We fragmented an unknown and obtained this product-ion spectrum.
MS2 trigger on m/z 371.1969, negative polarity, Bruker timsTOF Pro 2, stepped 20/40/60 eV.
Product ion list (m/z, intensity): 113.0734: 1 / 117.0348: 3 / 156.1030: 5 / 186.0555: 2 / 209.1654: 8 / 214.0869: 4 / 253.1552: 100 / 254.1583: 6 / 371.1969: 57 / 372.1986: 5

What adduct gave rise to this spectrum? [M-H]-
Give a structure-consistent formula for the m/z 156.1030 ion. C8H14NO2-
Determine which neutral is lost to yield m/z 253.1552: C8H6O
Elemental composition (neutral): C21H28N2O4
Which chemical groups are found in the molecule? carboxylic acid, amide, benzene ring, piperidine, pyrrolidine
Candidate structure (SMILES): O=C(O)CCC1CCCN(C(=O)C2CCCN2C(=O)Cc2ccccc2)C1
Identify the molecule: 3-{1-[1-(2-phenylacetyl)pyrrolidine-2-carbonyl]piperidin-3-yl}propanoic acid
